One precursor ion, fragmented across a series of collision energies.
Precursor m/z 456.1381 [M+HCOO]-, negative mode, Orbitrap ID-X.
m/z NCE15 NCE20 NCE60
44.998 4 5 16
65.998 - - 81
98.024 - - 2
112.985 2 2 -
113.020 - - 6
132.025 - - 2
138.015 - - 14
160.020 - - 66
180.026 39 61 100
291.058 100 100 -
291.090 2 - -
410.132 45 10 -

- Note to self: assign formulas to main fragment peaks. 410.132 C22H18F2N3O3-; 291.058 C14H9F2N2O3-; 65.998 C3NO-
- Assigned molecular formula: C22H19F2N3O3
- Best-matching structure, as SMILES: Cc1ccc(N2CC(C(=O)NCc3cc(-c4ccc(F)cc4F)on3)CC2=O)cc1
